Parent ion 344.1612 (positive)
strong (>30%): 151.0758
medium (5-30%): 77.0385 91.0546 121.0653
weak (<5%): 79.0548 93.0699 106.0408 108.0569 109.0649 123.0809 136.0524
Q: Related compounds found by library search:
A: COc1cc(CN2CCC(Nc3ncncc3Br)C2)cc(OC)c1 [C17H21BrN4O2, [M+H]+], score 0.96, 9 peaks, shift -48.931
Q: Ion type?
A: [M+H]+
Q: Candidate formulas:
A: C18H21N3O4 (+2.1 ppm), C21H20F3N (-2.5 ppm), C15H22F5NO2 (-9.2 ppm), C14H23FN5O2P (-10.0 ppm); 51 CHNOPSFCl formulas within 10 ppm
Q: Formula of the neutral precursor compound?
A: C18H21N3O4
Q: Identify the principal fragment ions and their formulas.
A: 151.0758 C9H11O2+; 121.0653 C8H9O+; 108.0569 C5H6N3+; 91.0546 C7H7+; 77.0385 C6H5+
Q: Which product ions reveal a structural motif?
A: 91.0546 = benzyl/tropylium; 77.0385 = phenyl
Q: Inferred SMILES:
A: COc1cc(CN(C)C(=O)c2cc(=O)[nH]c(C3CC3)n2)cc(OC)c1
Q: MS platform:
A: Bruker timsTOF Pro 2
Q: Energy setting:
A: 40 eV
Q: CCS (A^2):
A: 183.0
